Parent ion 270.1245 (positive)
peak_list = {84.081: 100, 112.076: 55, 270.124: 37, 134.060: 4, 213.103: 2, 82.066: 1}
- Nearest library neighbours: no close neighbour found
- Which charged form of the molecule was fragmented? [M+H]+
- Give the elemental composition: C15H15N3O2
- Which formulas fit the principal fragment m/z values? 84.081 C5H10N+
- Key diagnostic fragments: 84.081 = tetrahydropyridinium (piperidine type)
- Annotated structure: c1ccc2oc(-c3noc(C4CCCNC4)n3)cc2c1
- Instrument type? Bruker timsTOF Pro 2
- Energy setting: stepped 20/40/60 eV
- CCS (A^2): 169.2
